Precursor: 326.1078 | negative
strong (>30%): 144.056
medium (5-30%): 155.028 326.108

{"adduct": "[M-H]-", "formula": "C16H17N5OS", "precursor_ion": "C16H16N5OS-", "rdbe": "11", "name": "3-{2-[4-(pyridin-4-yl)-1H-pyrazol-1-yl]ethyl}-1-[(thiophen-2-yl)methyl]urea", "smiles": "O=C(NCCn1cc(-c2ccncc2)cn1)NCc1cccs1", "instrument": "Orbitrap ID-X", "collision_energy": "NCE 15"}
